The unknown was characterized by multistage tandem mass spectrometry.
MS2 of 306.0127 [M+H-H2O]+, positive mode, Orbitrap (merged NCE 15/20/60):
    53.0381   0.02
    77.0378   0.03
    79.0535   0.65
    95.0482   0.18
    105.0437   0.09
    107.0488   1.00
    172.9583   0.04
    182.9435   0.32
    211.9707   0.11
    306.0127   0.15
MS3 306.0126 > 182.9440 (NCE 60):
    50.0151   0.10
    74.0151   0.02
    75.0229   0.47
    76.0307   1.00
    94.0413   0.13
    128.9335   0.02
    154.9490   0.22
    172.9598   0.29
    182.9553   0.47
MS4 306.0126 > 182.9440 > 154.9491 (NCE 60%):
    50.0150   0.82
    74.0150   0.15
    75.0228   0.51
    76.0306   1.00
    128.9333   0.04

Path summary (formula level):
C14H13BrNO2+ -(C7H9NO)-> C7H4BrO+ -(CO)-> C6H4Br+
{"formula": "C14H14BrNO3", "smiles": "O=C(NCCC(O)c1ccoc1)c1cccc(Br)c1"}
